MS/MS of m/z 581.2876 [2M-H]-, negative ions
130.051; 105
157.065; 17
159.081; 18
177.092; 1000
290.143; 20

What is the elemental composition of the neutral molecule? C16H21NO4. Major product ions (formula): 130.051 C5H8NO3-. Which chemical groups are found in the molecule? carboxylic acid; amide; benzene ring; morpholine. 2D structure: Cc1ccc(CCC(=O)N2CCOCC2C(=O)O)c(C)c1. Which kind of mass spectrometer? Bruker timsTOF Pro 2. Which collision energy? 60 eV. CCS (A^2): 234.8.
